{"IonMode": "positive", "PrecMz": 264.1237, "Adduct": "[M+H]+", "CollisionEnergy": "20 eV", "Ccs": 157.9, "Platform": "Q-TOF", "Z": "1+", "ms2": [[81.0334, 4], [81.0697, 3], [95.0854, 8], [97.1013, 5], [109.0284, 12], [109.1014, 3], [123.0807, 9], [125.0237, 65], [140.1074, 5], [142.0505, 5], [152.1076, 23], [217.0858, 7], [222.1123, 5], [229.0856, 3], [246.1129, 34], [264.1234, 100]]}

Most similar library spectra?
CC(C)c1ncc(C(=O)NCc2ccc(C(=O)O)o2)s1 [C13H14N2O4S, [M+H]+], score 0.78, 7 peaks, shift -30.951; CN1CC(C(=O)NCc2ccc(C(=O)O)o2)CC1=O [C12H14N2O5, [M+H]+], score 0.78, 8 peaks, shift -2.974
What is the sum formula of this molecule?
C14H17NO4
Major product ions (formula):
246.1129 C14H16NO3+; 152.1076 C9H14NO+; 125.0237 C6H5O3+
Write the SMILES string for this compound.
O=C(CC1CC=CCC1)NCc1ccc(C(=O)O)o1
Known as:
5-{[2-(cyclohex-3-en-1-yl)acetamido]methyl}furan-2-carboxylic acid
